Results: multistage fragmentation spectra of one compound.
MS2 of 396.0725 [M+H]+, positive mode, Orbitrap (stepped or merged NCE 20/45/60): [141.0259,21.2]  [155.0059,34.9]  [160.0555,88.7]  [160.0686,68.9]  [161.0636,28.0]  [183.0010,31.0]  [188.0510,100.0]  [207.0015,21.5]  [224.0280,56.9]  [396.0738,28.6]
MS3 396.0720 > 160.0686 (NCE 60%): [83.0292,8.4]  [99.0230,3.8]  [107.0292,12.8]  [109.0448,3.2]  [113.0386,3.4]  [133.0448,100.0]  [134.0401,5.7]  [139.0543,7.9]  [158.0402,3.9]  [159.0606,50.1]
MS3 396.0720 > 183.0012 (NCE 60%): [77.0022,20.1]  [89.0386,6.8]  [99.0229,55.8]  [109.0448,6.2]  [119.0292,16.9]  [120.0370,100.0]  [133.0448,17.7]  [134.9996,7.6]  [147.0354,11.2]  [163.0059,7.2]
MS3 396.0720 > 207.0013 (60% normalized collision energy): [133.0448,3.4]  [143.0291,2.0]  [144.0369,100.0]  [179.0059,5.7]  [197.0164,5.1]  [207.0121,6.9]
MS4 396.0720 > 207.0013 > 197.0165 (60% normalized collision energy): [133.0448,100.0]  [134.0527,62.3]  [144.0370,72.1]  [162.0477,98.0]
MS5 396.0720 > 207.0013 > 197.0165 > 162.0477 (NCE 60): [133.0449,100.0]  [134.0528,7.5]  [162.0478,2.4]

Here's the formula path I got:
C18H14ClF3N3O2+ -(C7H9F2N3O)-> C11H5ClFO+
- Give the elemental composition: C18H13ClF3N3O2
- Which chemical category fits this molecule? Pyrimidines and pyrimidine derivatives
- Structure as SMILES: COC(=O)C1=C(C)NC(c2ncc(F)cc2F)=NC1c1ccc(F)cc1Cl
- Best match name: Bay 41-4109 racemate
